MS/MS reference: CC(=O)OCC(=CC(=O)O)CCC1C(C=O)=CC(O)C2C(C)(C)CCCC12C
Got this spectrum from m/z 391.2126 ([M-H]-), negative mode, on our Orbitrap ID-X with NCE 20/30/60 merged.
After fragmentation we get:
major (30-100%): 59.0135 [C2H3O2-]
moderate (5-30%): 269.1897 [C19H25O-], 287.2000 [C19H27O2-], 305.2103 [C19H29O3-], 311.1997 [C21H27O2-], 313.1790 [C20H25O3-], 329.2100 [C21H29O3-], 331.1893 [C20H27O4-], 391.2103 [C22H31O6-]
minor (0-5%): 57.0343 [C3H5O-], 83.0499 [C5H7O-], 217.1589 [C15H21O-], 239.1795 [C18H23-], 257.1900 [C18H25O-], 259.2052 [C18H27O-], 267.2103, 271.1690 [C18H23O2-], 295.1684 [C20H23O2-], 349.1994 [C20H29O5-]
